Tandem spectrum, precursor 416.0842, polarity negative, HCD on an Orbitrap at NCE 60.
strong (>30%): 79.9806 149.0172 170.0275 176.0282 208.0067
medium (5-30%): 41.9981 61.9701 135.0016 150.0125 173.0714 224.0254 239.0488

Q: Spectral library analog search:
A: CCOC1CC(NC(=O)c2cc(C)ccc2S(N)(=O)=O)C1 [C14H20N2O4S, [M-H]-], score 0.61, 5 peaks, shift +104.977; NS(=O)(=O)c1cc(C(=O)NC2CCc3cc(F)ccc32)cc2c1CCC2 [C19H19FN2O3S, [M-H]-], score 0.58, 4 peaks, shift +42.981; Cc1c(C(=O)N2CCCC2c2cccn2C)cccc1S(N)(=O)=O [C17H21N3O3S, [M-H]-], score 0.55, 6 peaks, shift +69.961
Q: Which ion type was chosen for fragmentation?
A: [M-H]-
Q: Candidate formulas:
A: C27H16NO2P (-0.9 ppm), C11H21F5N3O4PS (+1.0 ppm), C11H20ClF4N3O7 (-2.7 ppm), C16H18F6NO3P (-3.3 ppm), C18H19N5O3S2 (-3.5 ppm); 116 CHNOPSFCl formulas within 5 ppm
Q: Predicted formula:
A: C18H19N5O3S2
Q: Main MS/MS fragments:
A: 208.0067 C9H6NO3S-, 170.0275 C7H8NO2S-, 150.0125 C6H4N3S-, 149.0172 C7H5N2S-, 79.9806 H2NO2S-
Q: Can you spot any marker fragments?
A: 41.9981 = cyanate
Q: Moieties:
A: amide; sulfonamide; benzene ring; piperazine; thiophene; pyrimidine
Q: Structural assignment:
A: Cc1ccc(S(N)(=O)=O)cc1C(=O)N1CCN(c2ncnc3sccc23)CC1
